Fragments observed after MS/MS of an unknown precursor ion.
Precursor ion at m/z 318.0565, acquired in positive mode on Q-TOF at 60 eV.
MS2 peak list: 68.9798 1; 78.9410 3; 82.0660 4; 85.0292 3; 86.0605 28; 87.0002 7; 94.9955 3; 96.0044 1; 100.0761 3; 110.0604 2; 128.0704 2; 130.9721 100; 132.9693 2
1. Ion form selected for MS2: [M+H]+
2. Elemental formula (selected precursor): C13H17ClNO4S+
3. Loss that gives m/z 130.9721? C8H13NO4
4. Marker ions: 100.0761 = methylene-morpholinium
5. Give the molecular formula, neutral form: C13H16ClNO4S
6. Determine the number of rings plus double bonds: 6
7. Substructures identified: carboxylic acid; amide; morpholine; thiophene; aryl chloride
8. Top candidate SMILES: Clc1ccc(CCC(=O)N2CCOC(CC(=O)O)C2)s1
